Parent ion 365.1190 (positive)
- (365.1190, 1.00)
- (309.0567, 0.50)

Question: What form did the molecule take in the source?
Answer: [M+H]+
Question: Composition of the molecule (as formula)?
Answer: C15H17FN6O2S
Question: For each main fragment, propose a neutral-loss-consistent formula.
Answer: 309.0567 C11H10FN6O2S+
Question: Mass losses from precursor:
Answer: C4H8 (butene) to 309.0567
Question: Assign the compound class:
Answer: Bipyridines and oligopyridines
Question: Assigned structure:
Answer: CC(C)(C)NS(=O)(=O)c1cncc(-c2cc(F)c3nc(N)nn3c2)c1
Question: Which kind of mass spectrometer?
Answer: Orbitrap ID-X
Question: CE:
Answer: 20% (normalized)
